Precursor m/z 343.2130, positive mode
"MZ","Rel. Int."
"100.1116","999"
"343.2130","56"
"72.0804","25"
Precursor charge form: [M+H]+. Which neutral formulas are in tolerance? C19H26N4O2 (+0.4 ppm), C11H30N6O4S (+2.3 ppm), C16H27FN4O3 (-2.9 ppm), C14H27ClN8 (+2.9 ppm), C18H30O6 (+4.3 ppm); 20 CHNOPSFCl formulas within 5 ppm. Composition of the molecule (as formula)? C19H26N4O2. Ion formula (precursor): C19H27N4O2+. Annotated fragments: 100.1116 C6H14N+. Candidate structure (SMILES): c1cccc2c1n1c(C(=O)OCC)c(C)nc1n2CCN(CC)CC. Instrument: Orbitrap ID-X. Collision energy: NCE 30%.
